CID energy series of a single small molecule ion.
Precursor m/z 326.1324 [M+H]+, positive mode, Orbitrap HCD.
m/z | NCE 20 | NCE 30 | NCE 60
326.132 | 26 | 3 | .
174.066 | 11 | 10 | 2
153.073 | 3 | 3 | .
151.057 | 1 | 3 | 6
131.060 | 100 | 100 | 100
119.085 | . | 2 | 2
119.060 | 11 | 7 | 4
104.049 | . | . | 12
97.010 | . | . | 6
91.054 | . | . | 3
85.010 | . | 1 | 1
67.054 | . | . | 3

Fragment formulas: 174.066 C9H8N3O+, 131.060 C8H7N2+, 119.060 C7H7N2+, 104.049 C7H6N+. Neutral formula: C18H19N3OS. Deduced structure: O=C(NCc1cnn2ccccc12)C1(c2cccs2)CCCC1.
